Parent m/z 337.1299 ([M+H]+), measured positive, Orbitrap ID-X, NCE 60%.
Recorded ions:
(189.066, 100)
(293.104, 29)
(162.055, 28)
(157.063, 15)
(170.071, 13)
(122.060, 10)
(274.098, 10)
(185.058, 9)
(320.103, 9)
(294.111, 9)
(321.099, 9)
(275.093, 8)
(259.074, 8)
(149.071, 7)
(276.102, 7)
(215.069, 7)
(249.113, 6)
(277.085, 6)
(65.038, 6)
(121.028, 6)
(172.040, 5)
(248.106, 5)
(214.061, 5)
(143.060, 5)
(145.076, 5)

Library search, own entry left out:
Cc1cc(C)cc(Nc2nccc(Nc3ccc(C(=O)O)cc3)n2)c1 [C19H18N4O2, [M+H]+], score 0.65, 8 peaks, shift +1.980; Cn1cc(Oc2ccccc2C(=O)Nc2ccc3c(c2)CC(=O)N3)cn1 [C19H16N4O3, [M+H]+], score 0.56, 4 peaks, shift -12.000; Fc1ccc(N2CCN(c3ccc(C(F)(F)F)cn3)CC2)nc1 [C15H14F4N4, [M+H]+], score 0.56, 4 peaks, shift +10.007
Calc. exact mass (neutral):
336.1222
Formula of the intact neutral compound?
C18H16N4O3
Give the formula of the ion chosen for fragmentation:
C18H17N4O3+
How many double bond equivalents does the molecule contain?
13
Canonical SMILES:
COc1ccc(Nc2nccc(Nc3cccc(C(=O)O)c3)n2)cc1
